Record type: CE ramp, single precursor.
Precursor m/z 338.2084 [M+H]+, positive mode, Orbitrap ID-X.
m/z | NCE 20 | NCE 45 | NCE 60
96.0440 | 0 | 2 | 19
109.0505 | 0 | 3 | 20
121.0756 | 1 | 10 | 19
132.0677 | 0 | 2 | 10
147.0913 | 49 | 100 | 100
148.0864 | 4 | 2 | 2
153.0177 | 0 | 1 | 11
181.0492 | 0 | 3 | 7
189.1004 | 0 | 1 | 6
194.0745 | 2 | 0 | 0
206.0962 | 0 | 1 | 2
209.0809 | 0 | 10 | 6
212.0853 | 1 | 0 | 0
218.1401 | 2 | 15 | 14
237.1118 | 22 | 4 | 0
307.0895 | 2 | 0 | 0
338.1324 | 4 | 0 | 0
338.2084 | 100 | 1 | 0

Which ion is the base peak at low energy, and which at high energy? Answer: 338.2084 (C18H24N7+) and 147.0913 (C9H11N2+), respectively.
formula	C18H23N7
name	1-{5-METHYL-6-PROPYL-[1,2,4]TRIAZOLO[1,5-A]PYRIMIDIN-7-YL}-4-(PYRIDIN-2-YL)PIPERAZINE
smiles	CCCc1c(C)nc2ncnn2c1N1CCN(c2ccccn2)CC1
